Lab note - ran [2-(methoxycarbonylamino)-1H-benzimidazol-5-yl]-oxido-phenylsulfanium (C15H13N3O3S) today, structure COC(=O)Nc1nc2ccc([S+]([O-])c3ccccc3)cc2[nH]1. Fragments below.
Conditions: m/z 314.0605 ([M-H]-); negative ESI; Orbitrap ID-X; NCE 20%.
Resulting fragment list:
204.995 = 81, 237.021 = 61, 282.033 = 999, 314.059 = 344
